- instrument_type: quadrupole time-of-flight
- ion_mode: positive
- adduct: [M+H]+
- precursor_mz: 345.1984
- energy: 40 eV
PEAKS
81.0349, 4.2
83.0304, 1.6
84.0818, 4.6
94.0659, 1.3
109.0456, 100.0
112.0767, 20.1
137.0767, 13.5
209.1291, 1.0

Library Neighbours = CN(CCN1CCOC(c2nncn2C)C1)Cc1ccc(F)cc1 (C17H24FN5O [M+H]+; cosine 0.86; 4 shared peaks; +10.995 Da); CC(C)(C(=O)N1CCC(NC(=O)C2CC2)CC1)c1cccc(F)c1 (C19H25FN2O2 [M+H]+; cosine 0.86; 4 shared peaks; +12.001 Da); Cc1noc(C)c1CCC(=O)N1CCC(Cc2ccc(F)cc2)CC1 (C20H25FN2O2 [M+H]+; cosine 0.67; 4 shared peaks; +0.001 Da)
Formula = C20H25FN2O2
Groups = amide; tertiary amine; benzene ring; piperidine; furan; aryl fluoride
Smiles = CCC(c1ccc(F)cc1)N1CCC(C(=O)NCc2ccco2)CC1
